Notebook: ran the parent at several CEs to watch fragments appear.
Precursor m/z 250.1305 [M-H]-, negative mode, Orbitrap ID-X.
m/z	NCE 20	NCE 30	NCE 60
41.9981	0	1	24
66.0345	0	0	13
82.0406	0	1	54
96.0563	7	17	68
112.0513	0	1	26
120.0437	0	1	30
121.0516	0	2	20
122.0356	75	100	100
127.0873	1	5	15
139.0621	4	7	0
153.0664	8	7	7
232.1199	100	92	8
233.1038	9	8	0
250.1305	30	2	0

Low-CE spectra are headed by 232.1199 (C11H14N5O-); high-CE spectra are headed by 122.0356 (C5H4N3O-).
fragments	232.1199 C11H14N5O-; 127.0873 C6H11N2O-; 122.0356 C5H4N3O-; 121.0516 C5H5N4-; 120.0437 C5H4N4-; 112.0513 C4H6N3O-; 96.0563 C4H6N3-; 82.0406 C3H4N3-
formula	C11H17N5O2
smiles	Cc1nc(CC(=O)N2CCCCC2C(N)=O)n[nH]1
